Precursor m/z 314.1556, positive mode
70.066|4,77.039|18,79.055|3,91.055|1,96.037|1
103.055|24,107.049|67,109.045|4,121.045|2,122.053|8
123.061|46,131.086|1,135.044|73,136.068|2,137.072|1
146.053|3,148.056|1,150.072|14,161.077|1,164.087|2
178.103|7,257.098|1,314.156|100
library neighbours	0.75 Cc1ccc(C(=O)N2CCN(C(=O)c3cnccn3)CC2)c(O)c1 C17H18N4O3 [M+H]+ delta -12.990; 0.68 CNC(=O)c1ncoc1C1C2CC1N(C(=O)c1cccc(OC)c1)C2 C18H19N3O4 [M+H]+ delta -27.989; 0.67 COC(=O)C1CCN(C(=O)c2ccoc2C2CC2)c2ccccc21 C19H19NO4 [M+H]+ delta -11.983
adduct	[M+H]+
formula	C19H20FNO2
precursor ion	C19H21FNO2+
fragments	178.103 C11H13FN+, 150.072 C9H9FN+, 135.044 C8H7O2+, 123.061 C8H8F+, 122.053 C8H7F+, 107.049 C7H7O+, 103.055 C8H7+, 77.039 C6H5+
diagnostic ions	109.045 = fluorobenzyl, 77.039 = phenyl
smiles	c1cc(CCN(Cc2ccc(C(=O)O)cc2)C2CC2)ccc1F
instrument	Bruker timsTOF Pro 2
collision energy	stepped 20/40/60 eV
ccs	172.5
